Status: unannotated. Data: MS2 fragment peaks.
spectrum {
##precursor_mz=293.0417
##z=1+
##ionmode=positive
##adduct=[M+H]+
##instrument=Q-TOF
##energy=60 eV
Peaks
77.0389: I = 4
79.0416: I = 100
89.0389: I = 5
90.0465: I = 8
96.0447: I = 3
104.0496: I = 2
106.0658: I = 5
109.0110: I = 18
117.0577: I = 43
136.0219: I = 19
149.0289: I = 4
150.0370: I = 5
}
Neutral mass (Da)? 292.0340
Parent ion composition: C13H13N2O2S2+
Which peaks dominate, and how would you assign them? 150.0370 C8H8NS+; 136.0219 C7H6NS+; 117.0577 C8H7N+; 109.0110 C6H5S+; 106.0658 C7H8N+; 90.0465 C7H6+; 89.0389 C7H5+; 79.0416 C5H5N+
Write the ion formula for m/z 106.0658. C7H8N+
Lost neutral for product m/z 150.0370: C5H5NO2S
Which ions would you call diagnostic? 77.0389 = phenyl
Anyone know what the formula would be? C13H12N2O2S2
Index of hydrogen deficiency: 9
Which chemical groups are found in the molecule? aniline nitrogen; sulfonamide; thioether; benzene ring; pyridine
What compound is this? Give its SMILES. O=S(=O)(c1cccnc1)N1CCSc2ccccc21
